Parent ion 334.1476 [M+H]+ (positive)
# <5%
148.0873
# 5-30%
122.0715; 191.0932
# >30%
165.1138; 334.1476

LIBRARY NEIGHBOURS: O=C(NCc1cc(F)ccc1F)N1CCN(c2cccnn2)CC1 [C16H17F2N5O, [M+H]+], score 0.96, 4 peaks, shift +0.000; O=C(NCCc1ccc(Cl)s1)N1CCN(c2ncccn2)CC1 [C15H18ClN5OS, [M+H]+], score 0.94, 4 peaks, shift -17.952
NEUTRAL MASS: 333.1401
FORMULA: C16H17F2N5O
PRECURSOR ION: C16H18F2N5O+
NAME: N-[(3,4-difluorophenyl)methyl]-4-(pyridazin-3-yl)piperazine-1-carboxamide
SMILES: N1(C(=O)NCc2ccc(F)c(F)c2)CCN(c2cccnn2)CC1
INSTRUMENT: Bruker timsTOF Pro 2
COLLISION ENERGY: 20 eV
CCS: 164.7
